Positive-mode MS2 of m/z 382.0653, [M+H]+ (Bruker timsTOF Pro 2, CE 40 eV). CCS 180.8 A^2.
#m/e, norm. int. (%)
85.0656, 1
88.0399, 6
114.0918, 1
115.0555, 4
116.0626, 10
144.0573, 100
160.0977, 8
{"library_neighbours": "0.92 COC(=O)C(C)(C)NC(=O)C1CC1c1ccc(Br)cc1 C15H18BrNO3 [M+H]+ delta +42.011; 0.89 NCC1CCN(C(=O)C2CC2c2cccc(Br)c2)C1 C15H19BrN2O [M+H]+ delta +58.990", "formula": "C17H20BrNO4", "rdbe": "8", "groups": "carboxylic acid; amide; benzene ring; aryl bromide", "smiles": "O=C(O)CN(C(=O)C1CC1c1cccc(Br)c1)C1CCOCC1"}
